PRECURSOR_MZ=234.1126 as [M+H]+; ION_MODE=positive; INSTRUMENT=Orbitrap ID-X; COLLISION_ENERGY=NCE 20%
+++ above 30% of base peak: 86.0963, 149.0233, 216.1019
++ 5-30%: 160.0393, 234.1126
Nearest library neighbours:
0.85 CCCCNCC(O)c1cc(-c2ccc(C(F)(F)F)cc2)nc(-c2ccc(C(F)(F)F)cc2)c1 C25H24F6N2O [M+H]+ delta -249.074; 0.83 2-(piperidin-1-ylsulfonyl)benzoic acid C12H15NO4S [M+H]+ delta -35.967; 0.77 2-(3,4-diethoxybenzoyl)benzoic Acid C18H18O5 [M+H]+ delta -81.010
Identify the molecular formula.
C13H15NO3
So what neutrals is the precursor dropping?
H2O (water) to 216.1019; C5H11N (piperidine) to 149.0233
Resolved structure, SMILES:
C1CCCCN1C(=O)c1ccccc1C(=O)O
